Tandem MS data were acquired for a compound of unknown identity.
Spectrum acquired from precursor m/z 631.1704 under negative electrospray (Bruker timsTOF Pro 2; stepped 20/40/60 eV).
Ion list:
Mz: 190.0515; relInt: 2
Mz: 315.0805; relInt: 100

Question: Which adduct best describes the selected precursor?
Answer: [2M-H]-
Question: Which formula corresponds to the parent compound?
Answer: C16H16N2O3S
Question: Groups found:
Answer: carboxylic acid; amide; benzene ring; thiazole
Question: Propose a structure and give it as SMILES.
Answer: O=C(O)CCc1ccc(NC(=O)c2csc(C3CC3)n2)cc1
